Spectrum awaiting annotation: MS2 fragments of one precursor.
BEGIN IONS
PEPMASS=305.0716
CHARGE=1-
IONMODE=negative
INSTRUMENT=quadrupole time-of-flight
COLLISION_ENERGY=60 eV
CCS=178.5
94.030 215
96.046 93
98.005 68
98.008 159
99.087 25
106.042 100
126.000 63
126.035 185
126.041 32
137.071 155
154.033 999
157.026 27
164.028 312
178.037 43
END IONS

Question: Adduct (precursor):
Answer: [M-H]-
Question: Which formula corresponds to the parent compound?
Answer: C13H14N4O3S
Question: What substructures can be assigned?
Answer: carboxylic acid; amide; pyrrolidine; pyrazole; thiazole
Question: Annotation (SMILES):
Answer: Cn1cc(-c2ncc(C(=O)N3CCCC3C(=O)O)s2)cn1
